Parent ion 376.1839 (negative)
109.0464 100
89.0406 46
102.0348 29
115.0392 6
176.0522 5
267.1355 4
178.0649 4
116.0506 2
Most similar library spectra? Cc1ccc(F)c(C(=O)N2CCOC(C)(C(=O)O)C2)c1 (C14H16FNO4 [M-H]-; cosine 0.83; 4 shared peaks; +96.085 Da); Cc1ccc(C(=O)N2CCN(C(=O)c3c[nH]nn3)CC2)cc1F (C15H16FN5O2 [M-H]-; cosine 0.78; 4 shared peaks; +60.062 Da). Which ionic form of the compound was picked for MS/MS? [M-H]-. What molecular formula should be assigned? C23H24FN3O. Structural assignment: Cc1cc(F)ccc1C(=O)NC1CC2CCC(C1)N2Cc1ccc(C#N)cc1. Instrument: Bruker timsTOF Pro 2. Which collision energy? 60 eV. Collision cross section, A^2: 200.2.
